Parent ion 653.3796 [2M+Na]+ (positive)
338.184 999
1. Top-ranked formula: C18H25N3O2
2. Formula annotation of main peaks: 338.184 C18H25N3NaO2+
3. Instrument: Bruker timsTOF Pro 2
4. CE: 20/40/60 eV combined
5. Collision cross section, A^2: 233.5
